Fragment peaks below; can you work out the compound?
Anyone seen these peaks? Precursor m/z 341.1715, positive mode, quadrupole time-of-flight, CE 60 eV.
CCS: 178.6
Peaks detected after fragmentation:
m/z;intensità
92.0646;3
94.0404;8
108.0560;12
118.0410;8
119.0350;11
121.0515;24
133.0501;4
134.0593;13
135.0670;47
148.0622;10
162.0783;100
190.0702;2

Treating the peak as [M+H]+ leaves a neutral of 341.1715 - 1.0073 = 340.1642 Da.
46 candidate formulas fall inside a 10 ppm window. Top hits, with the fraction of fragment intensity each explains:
C17H20N6O2 -1.6 ppm, 99%
C14H21FN6O3 -5.0 ppm, 100%
C17H25FN2O2S +6.3 ppm, 100%
No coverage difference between C17H20N6O2 and C14H21FN6O3 was observed; formula = C17H20N6O2 (-1.6 ppm, RDBE 11).
Interpreting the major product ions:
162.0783 C7H8N5+, loss of C10H13NO2
148.0622 C6H6N5+, loss of C11H15NO2
134.0593 C8H8NO+, loss of C9H13N5O
133.0501 C6H5N4+, loss of C11H16N2O2
121.0515 C5H5N4+, loss of C12H16N2O2
119.0350 C5H3N4+, loss of C12H18N2O2
Product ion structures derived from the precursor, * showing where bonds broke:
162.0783 *CN(C)c1ncnc2nc[nH]c12
148.0622 *N(C)c1ncnc2nc[nH]c12
134.0593 *NCCc1ccccc1O*
121.0515 *c1ncnc2nc[nH]c12
The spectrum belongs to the C17H20N6O2 compound N(C)(CC(=O)NCCc1ccccc1OC)c1ncnc2nc[nH]c12.
